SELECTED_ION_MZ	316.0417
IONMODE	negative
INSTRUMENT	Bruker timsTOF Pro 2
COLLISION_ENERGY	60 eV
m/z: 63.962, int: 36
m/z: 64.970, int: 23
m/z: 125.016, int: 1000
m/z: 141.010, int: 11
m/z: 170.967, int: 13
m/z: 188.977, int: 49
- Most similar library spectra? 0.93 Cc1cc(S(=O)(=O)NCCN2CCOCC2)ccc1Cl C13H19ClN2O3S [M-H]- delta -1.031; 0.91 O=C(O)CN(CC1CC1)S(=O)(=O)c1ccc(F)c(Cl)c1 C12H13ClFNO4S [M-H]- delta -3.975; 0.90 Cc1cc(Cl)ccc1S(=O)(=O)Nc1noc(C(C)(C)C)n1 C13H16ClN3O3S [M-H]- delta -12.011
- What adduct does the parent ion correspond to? [M-H]-
- Which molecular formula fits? C13H16ClNO4S
- Formula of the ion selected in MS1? C13H15ClNO4S-
- RDBE: 6
- What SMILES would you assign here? Cc1cc(Cl)ccc1S(=O)(=O)N(CC(=O)O)CC1CC1
